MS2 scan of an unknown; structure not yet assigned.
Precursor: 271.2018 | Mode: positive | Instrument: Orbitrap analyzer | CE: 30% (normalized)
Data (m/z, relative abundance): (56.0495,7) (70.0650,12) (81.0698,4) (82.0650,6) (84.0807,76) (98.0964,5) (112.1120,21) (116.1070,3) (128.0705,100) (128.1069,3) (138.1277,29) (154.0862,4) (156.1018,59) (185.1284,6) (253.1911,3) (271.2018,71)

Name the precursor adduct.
[M+H]+
Fragment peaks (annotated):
156.1018 C8H14NO2+, 138.1277 C9H16N+, 128.0705 C6H10NO2+, 112.1120 C7H14N+, 84.0807 C5H10N+
What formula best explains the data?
C14H26N2O3
Give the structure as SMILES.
CCOC(=O)N1CCC(NCC2CCCC2O)CC1
